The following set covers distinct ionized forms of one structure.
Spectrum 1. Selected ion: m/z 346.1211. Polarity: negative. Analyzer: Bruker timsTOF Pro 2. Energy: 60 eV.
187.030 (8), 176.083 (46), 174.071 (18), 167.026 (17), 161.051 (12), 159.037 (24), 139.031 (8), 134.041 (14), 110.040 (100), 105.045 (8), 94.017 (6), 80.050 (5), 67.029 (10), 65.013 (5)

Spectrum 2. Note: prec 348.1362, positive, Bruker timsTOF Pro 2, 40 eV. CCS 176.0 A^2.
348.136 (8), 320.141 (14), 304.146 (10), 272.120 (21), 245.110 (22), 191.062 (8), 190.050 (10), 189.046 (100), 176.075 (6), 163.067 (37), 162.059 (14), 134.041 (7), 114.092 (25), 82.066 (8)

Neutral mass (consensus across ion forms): 347.1284 from 346.1211 as [M-H]-, 347.1289 from 348.1362 as [M+H]+
MolecularFormula:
C17H18FN3O4
Annotate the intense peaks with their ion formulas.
from the [M-H]- precursor, 176.083 C9H10N3O-, 161.051 C9H6FN2-, 159.037 C9H4FN2-, 67.029 C3H3N2-, 65.013 C3HN2-
What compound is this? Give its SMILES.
C1CN(C(=O)c2cncn2-c2ccc(F)cc2)C(COC)(C(=O)O)C1
